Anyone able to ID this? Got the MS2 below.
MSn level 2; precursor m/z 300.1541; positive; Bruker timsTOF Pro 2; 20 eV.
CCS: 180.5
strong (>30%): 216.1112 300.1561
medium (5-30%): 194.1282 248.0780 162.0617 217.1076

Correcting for [M+Na]+, the parent compound comes out at 300.1541 - 22.9892 = 277.1649 Da.
For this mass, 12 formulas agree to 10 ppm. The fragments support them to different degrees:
C12H19N7O -0.8 ppm, 88%
C14H22F3NO -1.7 ppm, 88%
C7H19F4N7 +3.9 ppm, 62%
C9H20FN7O2 -4.9 ppm, 88%
Candidate C12H19N7O preferred (-0.8 ppm, RDBE 7); candidates such as C14H22F3NO achieve the same coverage only with more heteroatom kinds.
Product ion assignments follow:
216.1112 C10H15N3NaO+, loss of C2H4N4
194.1282 C10H16N3O+, loss of C2H3N4Na
Taken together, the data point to c1(C(C)NC(=O)c2cc(C)n(C(C)C)n2)nnnn1C (C12H19N7O).
